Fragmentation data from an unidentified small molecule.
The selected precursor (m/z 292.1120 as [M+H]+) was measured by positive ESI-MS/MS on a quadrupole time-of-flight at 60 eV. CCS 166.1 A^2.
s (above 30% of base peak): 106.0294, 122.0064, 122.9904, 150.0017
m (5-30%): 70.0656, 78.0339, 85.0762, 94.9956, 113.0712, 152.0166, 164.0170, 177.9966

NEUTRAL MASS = 291.1041
PRECURSOR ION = C14H18N3O2S+
FRAGMENTS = 150.0017 C7H4NOS+; 122.0064 C6H4NS+; 106.0294 C6H4NO+
DIAGNOSTIC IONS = 70.0656 = pyrrolinium (proline/pyrrolidine immonium)
FORMULA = C14H17N3O2S
RDBE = 8
GROUPS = amide; phenol; tertiary amine; benzene ring; pyrrolidine; thiazole
SMILES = CN(C)C1CCN(C(=O)c2nc3ccc(O)cc3s2)C1
